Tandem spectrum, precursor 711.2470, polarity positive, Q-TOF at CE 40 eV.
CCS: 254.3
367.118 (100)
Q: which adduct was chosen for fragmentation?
[2M+Na]+
What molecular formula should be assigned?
C17H17FN4O3
Unsaturation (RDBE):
11
